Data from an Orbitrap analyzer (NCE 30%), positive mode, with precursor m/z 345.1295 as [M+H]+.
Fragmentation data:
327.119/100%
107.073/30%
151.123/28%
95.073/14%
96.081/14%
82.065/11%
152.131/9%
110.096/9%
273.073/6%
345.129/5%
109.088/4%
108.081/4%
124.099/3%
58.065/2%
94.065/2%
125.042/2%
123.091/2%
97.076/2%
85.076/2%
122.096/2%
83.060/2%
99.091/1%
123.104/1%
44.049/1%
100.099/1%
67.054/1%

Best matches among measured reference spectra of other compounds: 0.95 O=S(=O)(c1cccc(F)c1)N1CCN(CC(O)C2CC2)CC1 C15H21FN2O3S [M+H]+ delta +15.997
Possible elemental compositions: C15H24N2O3S2 (-1.8 ppm), C13H18F2N6OS (-2.5 ppm), C9H21ClN6O6 (+3.2 ppm); 37 CHNOPSFCl formulas within 5 ppm
Composition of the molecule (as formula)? C15H24N2O3S2
Degrees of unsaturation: 5
SMILES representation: CCc1ccc(S(=O)(=O)N2CCN(CC(O)C3CC3)CC2)s1
